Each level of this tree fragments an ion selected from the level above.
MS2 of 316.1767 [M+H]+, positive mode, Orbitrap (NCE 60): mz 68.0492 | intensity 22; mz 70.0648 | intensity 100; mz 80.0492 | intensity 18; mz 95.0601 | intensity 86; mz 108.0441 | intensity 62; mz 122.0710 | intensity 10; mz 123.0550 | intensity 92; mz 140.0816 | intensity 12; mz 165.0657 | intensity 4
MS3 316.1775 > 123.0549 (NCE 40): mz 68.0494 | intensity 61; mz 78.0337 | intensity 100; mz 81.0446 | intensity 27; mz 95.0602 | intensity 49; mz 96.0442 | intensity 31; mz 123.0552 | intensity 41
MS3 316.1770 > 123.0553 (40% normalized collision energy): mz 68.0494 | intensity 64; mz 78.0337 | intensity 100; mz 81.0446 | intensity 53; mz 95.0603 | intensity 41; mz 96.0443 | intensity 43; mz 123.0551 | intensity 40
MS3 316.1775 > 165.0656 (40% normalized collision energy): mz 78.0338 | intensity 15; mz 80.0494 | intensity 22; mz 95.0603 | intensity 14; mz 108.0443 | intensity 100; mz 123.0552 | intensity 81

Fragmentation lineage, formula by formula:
C16H22N5O2+ -(C10H15N3O)-> C6H7N2O+
C16H22N5O2+ -(C10H15N3O)-> C6H7N2O+
C16H22N5O2+ -(C8H13N3)-> C8H9N2O2+
FORMULA	C16H21N5O2
SMILES	Cc1cnn(CC(=O)NCc2ccncc2OC2CCNC2)c1
NAME	2-(4-methyl-1H-pyrazol-1-yl)-N-({3-[(3S)-pyrrolidin-3-yloxy]pyridin-4-yl}methyl)acetamide
